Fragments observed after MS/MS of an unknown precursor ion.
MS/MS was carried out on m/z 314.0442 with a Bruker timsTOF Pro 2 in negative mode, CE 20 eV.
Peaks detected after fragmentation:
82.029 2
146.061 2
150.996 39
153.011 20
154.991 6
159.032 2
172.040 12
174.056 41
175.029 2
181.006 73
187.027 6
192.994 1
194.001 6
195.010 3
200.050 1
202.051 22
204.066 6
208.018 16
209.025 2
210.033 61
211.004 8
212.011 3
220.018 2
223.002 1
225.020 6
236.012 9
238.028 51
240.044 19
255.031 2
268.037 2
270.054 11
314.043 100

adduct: [M-H]-
neutral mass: 315.0510
precursor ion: C13H13ClNO6-
fragments: 238.028 C11H9ClNO3-, 210.033 C10H9ClNO2-, 174.056 C10H8NO2-
formula: C13H14ClNO6
rdbe: 7
groups: carboxylic acid, amide, methoxy, benzene ring, aryl chloride
smiles: COCCN(CC(=O)O)C(=O)c1cc(Cl)c2c(c1)OCO2
